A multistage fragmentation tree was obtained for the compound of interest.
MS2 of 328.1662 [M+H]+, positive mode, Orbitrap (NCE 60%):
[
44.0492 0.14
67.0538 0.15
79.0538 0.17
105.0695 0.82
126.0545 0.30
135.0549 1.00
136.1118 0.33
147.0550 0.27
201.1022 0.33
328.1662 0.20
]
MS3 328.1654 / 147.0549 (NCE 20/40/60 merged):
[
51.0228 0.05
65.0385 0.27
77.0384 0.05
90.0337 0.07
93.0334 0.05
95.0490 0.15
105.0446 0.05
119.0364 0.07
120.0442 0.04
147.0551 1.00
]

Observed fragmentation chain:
C18H22N3O3+, minus C10H15NO2 gives C8H7N2O+
formula	C18H21N3O3
smiles	C1N(C)C(=O)COC12CC1CCC(C2)N1c1nc2ccccc2o1
